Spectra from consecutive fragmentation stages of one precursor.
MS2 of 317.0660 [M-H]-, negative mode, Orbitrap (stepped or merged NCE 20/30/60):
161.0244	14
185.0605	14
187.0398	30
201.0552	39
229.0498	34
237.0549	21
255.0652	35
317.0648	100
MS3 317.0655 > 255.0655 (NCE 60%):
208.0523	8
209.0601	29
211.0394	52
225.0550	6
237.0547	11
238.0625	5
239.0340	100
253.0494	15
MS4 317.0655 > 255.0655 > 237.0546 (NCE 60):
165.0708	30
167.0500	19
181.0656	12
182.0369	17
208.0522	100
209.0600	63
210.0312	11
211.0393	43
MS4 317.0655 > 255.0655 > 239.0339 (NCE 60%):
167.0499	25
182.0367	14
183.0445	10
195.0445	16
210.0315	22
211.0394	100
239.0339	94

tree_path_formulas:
C16H13O7- -(CH2O3)-> C15H11O4- -(H2O)-> C15H9O3-
C16H13O7- -(CH2O3)-> C15H11O4- -(CH4)-> C14H7O4-
Question: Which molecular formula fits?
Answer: C16H14O7
Question: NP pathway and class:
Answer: Polyketides; Naphthalenes
Question: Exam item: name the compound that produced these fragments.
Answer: Nanaomycin E
Question: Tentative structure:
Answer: CC1OC(CC(=O)O)CC23OC12C(=O)c1c(O)cccc1C3=O
